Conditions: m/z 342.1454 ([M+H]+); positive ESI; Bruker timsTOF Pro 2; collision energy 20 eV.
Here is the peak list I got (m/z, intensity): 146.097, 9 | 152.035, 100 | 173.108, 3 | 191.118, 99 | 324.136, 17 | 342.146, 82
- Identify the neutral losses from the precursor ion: H2O (water) to 324.136
- Based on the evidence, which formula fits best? C18H19N3O4
- Structure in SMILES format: COc1cc(=O)[nH]cc1C(=O)NC1CCCN(c2ccccc2)C1=O
- Molecule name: 4-methoxy-6-oxo-N-(2-oxo-1-phenylpiperidin-3-yl)-1,6-dihydropyridine-3-carboxamide
